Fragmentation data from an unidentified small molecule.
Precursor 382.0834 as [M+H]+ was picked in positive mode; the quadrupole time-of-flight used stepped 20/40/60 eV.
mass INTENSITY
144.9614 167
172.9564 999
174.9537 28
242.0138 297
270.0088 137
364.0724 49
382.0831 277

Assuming [M+H]+, subtracting the adduct gives 382.0834 - 1.0073 = 381.0761 Da for the neutral.
We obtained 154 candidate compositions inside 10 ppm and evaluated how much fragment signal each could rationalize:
C8H16F4N7O2PS +0.3 ppm, 100%
C12H20N3O7PS +0.4 ppm, 100%
C16H17Cl2N5O2 +0.5 ppm, 98%
C11H14ClF2N7O4 -0.7 ppm, 100%
Rather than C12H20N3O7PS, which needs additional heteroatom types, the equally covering C16H17Cl2N5O2 is selected (+0.5 ppm, RDBE 10).
Given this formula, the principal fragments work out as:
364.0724 C16H16Cl2N5O+, loss of water (H2O)
270.0088 C12H10Cl2NO2+, loss of C4H8N4
242.0138 C11H10Cl2NO+, loss of C5H8N4O
172.9564 C7H3Cl2O+, loss of C9H15N5O
144.9614 C6H3Cl2+, loss of C10H15N5O2
Fragment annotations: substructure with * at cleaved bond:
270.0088 *C(=O)C1CCCN1C(=O)c1ccc(Cl)c(Cl)c1
242.0138 *C1CCCN1C(=O)c1ccc(Cl)c(Cl)c1
172.9564 *C(=O)c1ccc(Cl)c(Cl)c1
144.9614 *c1ccc(Cl)c(Cl)c1
It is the C16H17Cl2N5O2 compound drawn as Cn1cnnc1CNC(=O)C1CCCN1C(=O)c1ccc(Cl)c(Cl)c1.
The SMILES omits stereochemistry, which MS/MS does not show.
